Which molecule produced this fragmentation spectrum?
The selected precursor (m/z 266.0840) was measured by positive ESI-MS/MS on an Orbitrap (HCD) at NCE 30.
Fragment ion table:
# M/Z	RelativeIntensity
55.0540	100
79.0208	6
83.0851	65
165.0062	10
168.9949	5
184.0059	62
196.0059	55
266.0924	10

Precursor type [M+H-H2O]+; M(neutral) = 266.0840 + 17.0033 = 283.0873 Da.
11 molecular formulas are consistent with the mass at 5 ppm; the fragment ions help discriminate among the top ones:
C8H18ClN5O2S +1.1 ppm, 97%
C11H19F2NOS2 -1.1 ppm, 95%
C13H17NO4S -1.9 ppm, 97%
C10H15F2NO6 +1.9 ppm, 58%
Result: C13H17NO4S (-1.9 ppm, RDBE 6). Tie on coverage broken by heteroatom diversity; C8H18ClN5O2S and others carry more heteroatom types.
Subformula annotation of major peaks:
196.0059 C8H6NO3S+, loss of C5H10
184.0059 C7H6NO3S+, loss of C6H10
168.9949 C7H5O3S+, loss of C6H11N
83.0851 C6H11+, loss of C7H5NO3S
55.0540 C4H7+, loss of C9H9NO3S
Everything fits C1CCC(C)N(S(=O)(=O)c2ccccc2C(=O)O)C1, a C13H17NO4S molecule.
Mirror-image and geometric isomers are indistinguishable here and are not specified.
